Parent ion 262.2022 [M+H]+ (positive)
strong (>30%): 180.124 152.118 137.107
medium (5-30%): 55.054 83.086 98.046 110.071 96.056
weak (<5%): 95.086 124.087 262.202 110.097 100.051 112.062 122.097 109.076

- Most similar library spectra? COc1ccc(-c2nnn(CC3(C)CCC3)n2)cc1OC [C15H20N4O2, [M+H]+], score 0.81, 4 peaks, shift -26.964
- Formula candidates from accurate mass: C14H23N5 (-1.6 ppm), C13H27NO4 (+3.5 ppm)
- Based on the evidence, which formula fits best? C14H23N5
- Output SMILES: C1CCC(n2nnnc2N2CCC(C3CC3)C2)CC1
- Instrument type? Orbitrap ID-X
- Which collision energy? 30% (normalized)
